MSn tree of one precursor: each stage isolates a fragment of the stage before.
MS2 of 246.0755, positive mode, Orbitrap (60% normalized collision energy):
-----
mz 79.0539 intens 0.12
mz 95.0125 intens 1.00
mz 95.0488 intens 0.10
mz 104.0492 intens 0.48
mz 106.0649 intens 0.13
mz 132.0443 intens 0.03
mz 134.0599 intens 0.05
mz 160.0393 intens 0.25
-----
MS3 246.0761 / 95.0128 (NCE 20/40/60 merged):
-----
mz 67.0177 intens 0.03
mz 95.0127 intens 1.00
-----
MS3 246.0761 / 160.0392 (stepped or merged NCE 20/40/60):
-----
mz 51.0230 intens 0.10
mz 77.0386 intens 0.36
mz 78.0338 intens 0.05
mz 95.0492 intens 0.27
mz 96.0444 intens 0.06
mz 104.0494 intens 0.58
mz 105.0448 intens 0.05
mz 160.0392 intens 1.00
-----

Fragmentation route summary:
C13H12NO4+, minus C8H9NO2 gives C5H3O2+
C13H12NO4+, minus C4H6O2 gives C9H6NO2+
Ionized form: [M+H]+
Composition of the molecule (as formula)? C13H11NO4
Enter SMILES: Cc1cccc(C(=O)O)c1NC(=O)c1ccco1
